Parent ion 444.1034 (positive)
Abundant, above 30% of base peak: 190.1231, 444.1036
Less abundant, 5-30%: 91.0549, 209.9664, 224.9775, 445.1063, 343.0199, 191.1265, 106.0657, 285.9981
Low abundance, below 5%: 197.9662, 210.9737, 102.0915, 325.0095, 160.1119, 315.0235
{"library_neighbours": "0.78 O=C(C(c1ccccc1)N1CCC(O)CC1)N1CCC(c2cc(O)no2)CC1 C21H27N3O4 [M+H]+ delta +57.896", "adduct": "[M+H]+", "formula": "C20H22BrN5O2", "fragments": "209.9664 C7H5BrN3+, 190.1231 C12H16NO+, 91.0549 C7H7+", "smiles": "O=C(NCc1nc2ncc(Br)cc2[nH]1)C(c1ccccc1)N1CCC(O)CC1", "instrument": "Bruker timsTOF Pro 2", "collision_energy": "20/40/60 eV combined", "ccs": "203.8"}
